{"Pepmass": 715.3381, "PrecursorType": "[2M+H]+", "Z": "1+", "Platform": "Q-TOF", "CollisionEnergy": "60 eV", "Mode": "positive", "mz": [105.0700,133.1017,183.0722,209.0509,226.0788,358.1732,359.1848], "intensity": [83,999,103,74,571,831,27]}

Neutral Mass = 357.1653
Formula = C20H21F2N3O
Fragments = 226.0788 C10H10F2N3O+; 183.0722 C9H9F2N2+; 133.1017 C10H13+
Smiles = CCc1ccc(C(C)NC(=O)c2ccc3c(c2)nc(C(F)F)n3C)cc1
